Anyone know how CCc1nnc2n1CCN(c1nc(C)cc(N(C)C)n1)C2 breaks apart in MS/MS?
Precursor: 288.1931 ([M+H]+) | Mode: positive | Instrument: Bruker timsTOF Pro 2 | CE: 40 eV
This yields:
Peak m/z  height    label
179.1299  100       C9H15N4+
191.1298  47        C10H15N4+
136.0874  45        C7H10N3+
177.1141  25        C9H13N4+
110.0713  12        C5H8N3+
165.1139  9         C8H13N4+
109.0764  8         C6H9N2+
153.1131  6         C7H13N4+
Collision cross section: 170.6
